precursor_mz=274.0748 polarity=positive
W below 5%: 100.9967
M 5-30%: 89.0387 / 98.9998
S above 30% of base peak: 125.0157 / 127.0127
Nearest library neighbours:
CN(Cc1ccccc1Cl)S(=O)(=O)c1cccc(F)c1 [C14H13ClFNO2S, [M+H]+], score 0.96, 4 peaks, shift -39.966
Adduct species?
[M+H]+
Give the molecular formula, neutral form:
C14H12ClN3O
Assign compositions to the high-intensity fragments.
125.0157 C7H6Cl+; 89.0387 C7H5+
Annotation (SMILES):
Cc1nn(Cc2ccc(Cl)cc2)c(=O)c(C#N)c1C
Which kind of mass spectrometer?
Bruker timsTOF Pro 2
Energy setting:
20/40/60 eV combined
Collision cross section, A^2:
162.3
